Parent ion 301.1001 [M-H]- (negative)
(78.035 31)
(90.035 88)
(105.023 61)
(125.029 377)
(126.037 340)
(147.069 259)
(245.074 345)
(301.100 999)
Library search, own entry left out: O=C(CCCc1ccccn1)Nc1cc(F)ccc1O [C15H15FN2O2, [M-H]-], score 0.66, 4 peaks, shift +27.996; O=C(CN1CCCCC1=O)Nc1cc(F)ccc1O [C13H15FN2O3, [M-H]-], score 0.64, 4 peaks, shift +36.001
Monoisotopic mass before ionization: 302.1067
Candidate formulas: C16H15FN2O3 (+2.3 ppm), C13H20Cl2N4 (+2.9 ppm), C11H16ClFN6O (+5.2 ppm); 50 CHNOPSFCl formulas within 10 ppm
Which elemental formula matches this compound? C16H15FN2O3
Unsaturation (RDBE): 10
Any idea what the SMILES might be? CCC(=O)Nc1cccc(C(=O)Nc2ccc(O)cc2F)c1
Instrument: Bruker timsTOF Pro 2
Energy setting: 20/40/60 eV combined
CCS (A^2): 177.7
